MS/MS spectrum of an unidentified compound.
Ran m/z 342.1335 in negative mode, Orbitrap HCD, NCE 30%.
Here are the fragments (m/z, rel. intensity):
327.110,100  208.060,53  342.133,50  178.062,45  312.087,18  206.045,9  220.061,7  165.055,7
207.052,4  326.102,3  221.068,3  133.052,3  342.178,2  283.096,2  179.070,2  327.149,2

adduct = [M-H]-
formula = C19H21NO5
smiles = COc1cc(C=CC(=O)NCCc2ccc(O)cc2)cc(OC)c1O
name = N-Trans-Sinapoyltyramine
